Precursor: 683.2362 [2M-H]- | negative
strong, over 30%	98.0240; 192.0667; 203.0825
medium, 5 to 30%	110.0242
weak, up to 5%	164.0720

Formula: C18H18N2O5
Which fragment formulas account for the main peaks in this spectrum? 203.0825 C11H11N2O2-, 192.0667 C10H10NO3-, 98.0240 C4H4NO2-
SMILES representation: Cc1cc(CNC(=O)C2CC(=O)N(c3ccccc3)C2)oc1C(=O)O
MS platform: Bruker timsTOF Pro 2
Energy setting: 60 eV
Collision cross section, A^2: 259.7
